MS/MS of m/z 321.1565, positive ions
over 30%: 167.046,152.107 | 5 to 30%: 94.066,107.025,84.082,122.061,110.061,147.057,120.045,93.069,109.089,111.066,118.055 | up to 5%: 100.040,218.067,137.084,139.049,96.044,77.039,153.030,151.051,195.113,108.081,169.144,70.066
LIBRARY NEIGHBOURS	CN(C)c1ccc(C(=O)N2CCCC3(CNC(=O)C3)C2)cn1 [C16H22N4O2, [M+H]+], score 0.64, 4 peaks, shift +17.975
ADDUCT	[M+H]+
CANDIDATE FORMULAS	C16H16N8 (-1.8 ppm), C15H20N4O4 (+2.4 ppm), C13H22F2N4OS (+3.1 ppm), C17H27Cl2F (+5.7 ppm); 30 CHNOPSFCl formulas within 10 ppm
FORMULA	C15H20N4O4
SMILES	COc1ncnc(OC)c1C(=O)NCC1CC(=O)N(C2CC2)C1
NAME	N-[(1-cyclopropyl-5-oxopyrrolidin-3-yl)methyl]-4,6-dimethoxypyrimidine-5-carboxamide
INSTRUMENT	Bruker timsTOF Pro 2
COLLISION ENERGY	60 eV
CCS	166.2
